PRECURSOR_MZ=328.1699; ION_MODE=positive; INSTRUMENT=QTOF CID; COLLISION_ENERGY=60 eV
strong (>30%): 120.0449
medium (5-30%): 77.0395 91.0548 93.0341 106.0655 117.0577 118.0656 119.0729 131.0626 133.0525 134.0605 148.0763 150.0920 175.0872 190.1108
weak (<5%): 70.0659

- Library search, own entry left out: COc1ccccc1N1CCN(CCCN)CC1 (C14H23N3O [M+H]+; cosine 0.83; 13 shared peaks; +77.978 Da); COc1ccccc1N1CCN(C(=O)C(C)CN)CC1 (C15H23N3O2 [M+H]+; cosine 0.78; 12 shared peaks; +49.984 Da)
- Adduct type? [M+H]+
- Candidate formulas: C23H21NO (+0.9 ppm), C10H20F3N7O2 (-1.3 ppm), C13H19F2N7O (+2.2 ppm), C15H25N3O3S (+2.9 ppm), C18H21F4N (+4.9 ppm); 34 CHNOPSFCl formulas within 10 ppm
- Give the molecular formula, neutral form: C15H25N3O3S
- What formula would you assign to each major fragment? 190.1108 C11H14N2O+; 175.0872 C10H11N2O+; 134.0605 C8H8NO+; 120.0449 C7H6NO+; 118.0656 C8H8N+
- What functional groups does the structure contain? methoxy; tertiary amine; aniline nitrogen; sulfonamide; benzene ring; piperazine
- In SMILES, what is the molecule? CCS(=O)(=O)NCCN1CCN(c2ccccc2OC)CC1
- Name: N-{2-[4-(2-methoxyphenyl)piperazin-1-yl]ethyl}ethane-1-sulfonamide
